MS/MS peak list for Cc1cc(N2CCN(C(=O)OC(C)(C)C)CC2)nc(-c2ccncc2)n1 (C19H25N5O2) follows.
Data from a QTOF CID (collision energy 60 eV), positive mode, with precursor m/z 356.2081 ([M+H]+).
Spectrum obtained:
105.046:11[C6H5N2+] 170.072:21[C10H8N3+] 171.080:18 172.088:37[C10H10N3+] 185.096:12 186.100:27 187.099:15[C10H11N4+] 199.099:40[C11H11N4+] 201.113:6[C11H13N4+] 213.114:90[C12H13N4+] 227.130:12[C13H15N4+] 256.156:100[C14H18N5+]
